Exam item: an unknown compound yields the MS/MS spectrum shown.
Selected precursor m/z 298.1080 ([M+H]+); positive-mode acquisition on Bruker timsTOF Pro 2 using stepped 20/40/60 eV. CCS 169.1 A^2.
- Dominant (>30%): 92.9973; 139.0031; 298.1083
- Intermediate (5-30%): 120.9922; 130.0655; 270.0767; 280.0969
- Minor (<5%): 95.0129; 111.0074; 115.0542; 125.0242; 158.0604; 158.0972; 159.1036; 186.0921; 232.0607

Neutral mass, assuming [M+H]+: 298.1080 - 1.0073 = 297.1007 Da.
Accurate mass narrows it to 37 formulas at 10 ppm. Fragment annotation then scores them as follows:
C14H16FNO5 -1.8 ppm, 94%
C17H15NO4 +2.1 ppm, 98%
C15H17F2NOS +2.8 ppm, 83%
best_formula=C17H15NO4 ppm_error=+2.1 rdbe=11
With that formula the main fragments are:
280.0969 C17H14NO3+, loss of water (H2O)
270.0767 C15H12NO4+, loss of ethylene (C2H4)
232.0607 C12H10NO4+, loss of C5H6
139.0031 C6H3O4+, loss of C11H13N
130.0655 C9H8N+, loss of C8H8O4
120.9922 C6HO3+, loss of C11H15NO
92.9973 C5HO2+, loss of C12H15NO2
Answer: 5-({1',2'-dihydrospiro[cyclobutane-1,3'-indol]-1'-yl}carbonyl)furan-3-carboxylic acid; C17H15NO4; O=C(O)c1coc(C(=O)N2CC3(CCC3)c3ccccc32)c1
